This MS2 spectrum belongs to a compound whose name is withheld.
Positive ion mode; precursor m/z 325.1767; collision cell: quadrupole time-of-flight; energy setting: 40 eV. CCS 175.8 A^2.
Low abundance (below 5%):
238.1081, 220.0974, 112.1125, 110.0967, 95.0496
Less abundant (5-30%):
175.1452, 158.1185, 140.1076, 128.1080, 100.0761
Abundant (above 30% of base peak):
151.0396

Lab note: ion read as [M+H]+, so M = 325.1767 - 1.0073 = 324.1694 Da.
My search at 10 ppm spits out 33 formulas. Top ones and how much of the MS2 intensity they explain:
C16H24N2O5 +2.8 ppm, 100%
C14H26F2N2O2S +3.4 ppm, 100%
C19H26F2S -9.0 ppm, 57%
C21H24O3 -9.6 ppm, 58%
Coverage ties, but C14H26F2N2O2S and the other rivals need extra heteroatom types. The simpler C16H24N2O5 is right (+2.8 ppm; RDBE 6).
Subformula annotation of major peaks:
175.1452 C8H19N2O2+, loss of C8H6O3
158.1185 C8H16NO2+, loss of C8H9NO3
151.0396 C8H7O3+, loss of C8H18N2O2
140.1076 C8H14NO+, loss of C8H11NO4
128.1080 C7H14NO+, loss of C9H11NO4
100.0761 C5H10NO+, loss of C11H15NO4; methylene-morpholinium
Here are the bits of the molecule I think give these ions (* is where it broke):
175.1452 *NCC(C)(O)CN1CCOCC1
158.1185 *CC(C)(O)CN1CCOCC1
151.0396 *C(=O)c1ccc(OC)cc1O
140.1076 *CC(*)(C)CN1CCOCC1
This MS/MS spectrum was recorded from Oc1cc(OC)ccc1C(=O)NCC(C)(O)CN1CCOCC1, which has the formula C16H24N2O5.
